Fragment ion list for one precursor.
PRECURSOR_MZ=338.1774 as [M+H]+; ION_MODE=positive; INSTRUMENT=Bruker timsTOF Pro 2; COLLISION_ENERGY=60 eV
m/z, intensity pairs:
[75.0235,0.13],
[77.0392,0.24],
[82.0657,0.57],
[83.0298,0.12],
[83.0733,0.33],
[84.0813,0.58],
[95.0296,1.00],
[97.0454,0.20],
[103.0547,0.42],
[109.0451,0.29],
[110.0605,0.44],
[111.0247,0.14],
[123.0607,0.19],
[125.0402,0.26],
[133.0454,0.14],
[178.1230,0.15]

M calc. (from [M+H]+): 338.1774 - 1.0073 = 337.1701 Da
Formula: C18H24FNO4, +3.5 ppm, RDBE 7 (one of 33 candidates at 10 ppm).
Here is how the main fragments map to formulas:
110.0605 C6H8NO+, loss of C12H17FO3
109.0451 C7H6F+, loss of C11H19NO4; fluorobenzyl
103.0547 C8H7+, loss of C10H18FNO4
95.0296 C6H4F+, loss of C12H21NO4
84.0813 C5H10N+, loss of C13H15FO4
83.0733 C5H9N+, loss of C13H16FO4
82.0657 C5H8N+, loss of C13H17FO4
Rough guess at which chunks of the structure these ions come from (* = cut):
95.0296 *c1ccc(F)cc1
84.0813 *CC1CCCN1*
83.0733 *CC1CCCN1*
82.0657 *CC1CCCN1*
Final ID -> O=C(CC1(O)CCOCC1)N1CCCC1COc1ccc(F)cc1 | C18H24FNO4
